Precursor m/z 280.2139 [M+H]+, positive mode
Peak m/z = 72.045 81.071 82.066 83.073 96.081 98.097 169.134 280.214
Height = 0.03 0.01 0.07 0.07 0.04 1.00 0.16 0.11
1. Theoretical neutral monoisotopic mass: 279.2059
2. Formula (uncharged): C14H25N5O
3. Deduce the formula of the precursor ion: C14H26N5O+
4. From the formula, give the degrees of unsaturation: 5
5. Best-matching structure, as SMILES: c1(C(C)C)nncn1CCNC(=O)C1NCCC1(C)C
6. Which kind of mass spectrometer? Bruker timsTOF Pro 2
7. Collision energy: stepped 20/40/60 eV
8. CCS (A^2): 167.9
